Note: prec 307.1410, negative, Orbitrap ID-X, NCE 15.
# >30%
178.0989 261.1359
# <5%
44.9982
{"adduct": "[M+HCOO]-", "candidate_formulas": "C13H18N4O2 (-0.7 ppm), C13H26OS2 (+1.1 ppm), C12H22O6 (+4.4 ppm); 5 CHNOPSFCl formulas within 5 ppm", "formula": "C13H18N4O2", "neutral_losses": "CH2O2 (formic acid from the adduct) to 261.1359", "rdbe": "7", "smiles": "CCN(C(C)=O)c1ccc(NC(=O)NC2CC2)cn1"}
